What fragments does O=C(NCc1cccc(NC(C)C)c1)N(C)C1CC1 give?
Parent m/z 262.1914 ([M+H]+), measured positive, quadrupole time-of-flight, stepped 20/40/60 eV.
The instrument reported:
262.191(48)
191.118(77)
149.071(60)
148.112(742)
133.089(498)
132.081(215)
131.086(112)
118.066(69)
117.058(44)
106.066(199)
91.054(243)
90.046(73)
89.039(53)
79.055(57)
77.039(72)
72.081(999)
Ion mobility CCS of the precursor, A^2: 167.5
